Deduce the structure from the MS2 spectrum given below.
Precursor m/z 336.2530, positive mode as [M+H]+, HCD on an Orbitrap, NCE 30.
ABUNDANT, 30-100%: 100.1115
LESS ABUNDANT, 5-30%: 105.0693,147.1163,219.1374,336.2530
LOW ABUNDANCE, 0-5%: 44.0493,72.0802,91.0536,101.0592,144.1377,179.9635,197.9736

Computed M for [M+H]+: 336.2530 - 1.0073 = 335.2457
Entry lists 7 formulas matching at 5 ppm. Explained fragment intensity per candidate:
C20H33NO3 -1.0 ppm, 96%
C15H34ClN5O +1.6 ppm, 80%
C13H30FN7O2 +3.6 ppm, 82%
C20H33NO3 (-1.0 ppm, RDBE 5) gives the best fit to the product ions.
Here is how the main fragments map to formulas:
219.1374 C14H19O2+, loss of C6H15NO
147.1163 C11H15+, loss of C9H19NO3
100.1115 C6H14N+, loss of C14H20O3
72.0802 C4H10N+, loss of C16H24O3
Observed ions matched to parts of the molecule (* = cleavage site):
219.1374 *CCOC(=O)C(CC)(CC)c1ccccc1
147.1163 *C(CC)(CC)c1ccccc1
100.1115 *CCN(CC)CC
72.0802 *N(CC)CC
Which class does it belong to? Benzenoids > Benzene and substituted derivatives > Phenylpropanes
Identification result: Oxeladin (C20H33NO3) with SMILES CCN(CC)CCOCCOC(=O)C(CC)(CC)c1ccccc1.
